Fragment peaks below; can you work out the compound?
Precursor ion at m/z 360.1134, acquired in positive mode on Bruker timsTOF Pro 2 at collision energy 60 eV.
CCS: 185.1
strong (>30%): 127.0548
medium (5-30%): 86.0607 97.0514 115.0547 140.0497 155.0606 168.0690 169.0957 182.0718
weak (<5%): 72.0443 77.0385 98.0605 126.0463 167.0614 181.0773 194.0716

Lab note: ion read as [M+H]+, so M = 360.1134 - 1.0073 = 359.1061 Da.
Candidates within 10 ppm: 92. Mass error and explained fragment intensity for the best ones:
C16H15ClFN7 -0.1 ppm, 100%
C11H12F3N9O2 -1.3 ppm, 100%
C14H11F2N9O +1.8 ppm, 100%
C21H14FN3O2 -2.5 ppm, 100%
C16H17N5O3S +2.5 ppm, 100%
Both C16H17N5O3S and C16H15ClFN7 account for the product ions equally. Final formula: C16H17N5O3S (+2.5 ppm, RDBE 11).
Diagnostic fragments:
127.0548 C10H7+, loss of C6H11N5O3S
126.0463 C10H6+, loss of C6H12N5O3S
97.0514 C3H5N4+, loss of C13H13NO3S
86.0607 C4H8NO+, loss of C12H10N4O2S
77.0385 C6H5+, loss of C10H13N5O3S; phenyl
72.0443 C3H6NO+, loss of C13H12N4O2S
Bond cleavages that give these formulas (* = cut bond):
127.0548 *c1cccc2ccccc12
126.0463 *c1cccc2ccccc12
97.0514 *Cn1cnc(N*)n1
86.0607 *CC(=O)N(C)C
ID: CN(C)C(=O)Cn1cnc(NS(=O)(=O)c2cccc3ccccc23)n1  FORMULA: C16H17N5O3S
